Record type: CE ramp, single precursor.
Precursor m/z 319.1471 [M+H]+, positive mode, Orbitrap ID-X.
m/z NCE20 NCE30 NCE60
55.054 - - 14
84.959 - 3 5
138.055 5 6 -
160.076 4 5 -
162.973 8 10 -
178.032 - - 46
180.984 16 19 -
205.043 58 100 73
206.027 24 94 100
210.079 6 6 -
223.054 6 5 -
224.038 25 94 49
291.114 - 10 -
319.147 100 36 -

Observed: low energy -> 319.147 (C17H23N2O2S+) base peak; high energy -> 206.027 (C10H8NO2S+) base peak.
1. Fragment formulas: 206.027 C10H8NO2S+, 205.043 C10H9N2OS+, 178.032 C9H8NOS+, 55.054 C4H7+
2. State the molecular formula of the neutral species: C17H22N2O2S
3. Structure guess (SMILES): Cc1sc2ccn(C)c(=O)c2c1C(=O)NC1CCCCCC1
4. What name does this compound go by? N-CYCLOHEPTYL-2,5-DIMETHYL-4-OXO-4H,5H-THIENO[3,2-C]PYRIDINE-3-CARBOXAMIDE
